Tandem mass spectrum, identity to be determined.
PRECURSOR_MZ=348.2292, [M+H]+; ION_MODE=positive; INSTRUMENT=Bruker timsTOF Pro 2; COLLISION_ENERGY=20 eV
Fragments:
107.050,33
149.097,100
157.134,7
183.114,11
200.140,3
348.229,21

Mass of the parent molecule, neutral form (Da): 347.2209. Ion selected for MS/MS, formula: C19H30N3O3+. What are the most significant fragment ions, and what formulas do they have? 183.114 C9H15N2O2+, 157.134 C8H17N2O+, 149.097 C10H13O+, 107.050 C7H7O+. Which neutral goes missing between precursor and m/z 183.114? C10H15NO. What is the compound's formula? C19H29N3O3. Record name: N3-ethyl-N1-{[2-(propan-2-yloxy)phenyl]methyl}piperidine-1,3-dicarboxamide. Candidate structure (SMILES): CCNC(=O)C1CCCN(C(=O)NCc2ccccc2OC(C)C)C1.
